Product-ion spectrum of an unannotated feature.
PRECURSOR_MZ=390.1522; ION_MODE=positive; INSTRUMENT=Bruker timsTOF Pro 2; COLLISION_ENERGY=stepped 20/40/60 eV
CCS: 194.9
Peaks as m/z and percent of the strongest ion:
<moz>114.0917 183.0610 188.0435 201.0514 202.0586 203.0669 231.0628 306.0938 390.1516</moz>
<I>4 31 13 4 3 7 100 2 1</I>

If [M+H]+ is correct, the neutral compound is 390.1522 - 1.0073 = 389.1449 Da.
Filtering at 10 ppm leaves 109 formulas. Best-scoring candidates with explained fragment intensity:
C16H19N7O5 +0.4 ppm, 100%
C22H17F2N5 -0.7 ppm, 100%
C21H21F2NO4 +2.7 ppm, 100%
Although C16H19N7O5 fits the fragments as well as C21H21F2NO4 does, the formula is C21H21F2NO4 (+2.7 ppm, RDBE 11).
The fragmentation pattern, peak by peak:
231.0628 C14H9F2O+, loss of C7H13NO3
203.0669 C13H9F2+, loss of C8H13NO4
201.0514 C13H7F2+, loss of C8H15NO4
188.0435 C12H6F2+, loss of C9H16NO4
183.0610 C13H8F+, loss of C8H14FNO4
Give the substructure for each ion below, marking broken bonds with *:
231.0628 *C(=O)c1ccc(-c2ccc(F)cc2C)c(F)c1
203.0669 *c1ccc(-c2ccc(F)cc2C)c(F)c1
201.0514 *c1ccc(-c2ccc(F)cc2C)c(F)c1
188.0435 *c1ccc(-c2ccc(F)cc2*)c(F)c1
Conclusion: 2-(1-{2,4'-difluoro-2'-methyl-[1,1'-biphenyl]-4-yl}-N-(oxan-4-yl)formamido)acetic acid, C21H21F2NO4, Cc1cc(F)ccc1-c1ccc(C(=O)N(CC(=O)O)C2CCOCC2)cc1F.
